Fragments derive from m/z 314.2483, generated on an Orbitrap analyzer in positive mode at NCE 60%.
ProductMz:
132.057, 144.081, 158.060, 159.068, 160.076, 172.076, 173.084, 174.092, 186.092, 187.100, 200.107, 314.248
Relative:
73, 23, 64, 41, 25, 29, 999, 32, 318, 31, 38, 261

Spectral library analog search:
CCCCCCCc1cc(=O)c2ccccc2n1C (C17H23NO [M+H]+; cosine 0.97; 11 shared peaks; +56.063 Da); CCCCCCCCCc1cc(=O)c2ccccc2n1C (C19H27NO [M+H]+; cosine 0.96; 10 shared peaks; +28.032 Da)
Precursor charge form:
[M+H]+
State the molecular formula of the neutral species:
C21H31NO
Name:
1-Methyl-2-undecylquinolin-4(1H)-one
Which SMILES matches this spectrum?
CCCCCCCCCCCc1cc(=O)c2ccccc2n1C
